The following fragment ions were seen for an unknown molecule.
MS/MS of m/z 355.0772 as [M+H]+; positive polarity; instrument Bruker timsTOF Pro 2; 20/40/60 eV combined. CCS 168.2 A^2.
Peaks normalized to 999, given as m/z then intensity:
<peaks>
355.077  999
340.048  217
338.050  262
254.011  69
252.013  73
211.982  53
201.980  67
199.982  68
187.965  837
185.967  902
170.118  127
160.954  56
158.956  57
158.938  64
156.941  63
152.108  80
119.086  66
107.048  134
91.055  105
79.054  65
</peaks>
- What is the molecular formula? C14H19BrN4O2
- Structural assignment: NC(=O)C1CCOC1C1CCN(c2ncc(Br)cn2)CC1
